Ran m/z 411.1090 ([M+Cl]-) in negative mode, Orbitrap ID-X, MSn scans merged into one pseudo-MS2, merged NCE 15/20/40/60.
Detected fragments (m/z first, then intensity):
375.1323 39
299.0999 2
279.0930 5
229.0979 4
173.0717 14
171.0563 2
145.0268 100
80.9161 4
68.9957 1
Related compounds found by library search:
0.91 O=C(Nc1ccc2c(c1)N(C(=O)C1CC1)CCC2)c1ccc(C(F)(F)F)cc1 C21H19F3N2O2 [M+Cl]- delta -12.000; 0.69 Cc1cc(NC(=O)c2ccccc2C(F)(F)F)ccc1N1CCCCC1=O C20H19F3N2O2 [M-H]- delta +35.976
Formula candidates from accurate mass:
C20H19F3N2O2 (-0.7 ppm), C15H25FN4O2S2 (-1.9 ppm), C16H26FN2O3PS (+2.7 ppm); 54 CHNOPSFCl formulas within 5 ppm
Neutral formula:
C20H19F3N2O2
Annotated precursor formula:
C20H19ClF3N2O2-
Q: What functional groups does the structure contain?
amide, benzene ring, trifluoromethyl
Structure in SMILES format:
CCC(=O)N1CCCc2ccc(NC(=O)c3ccccc3C(F)(F)F)cc21
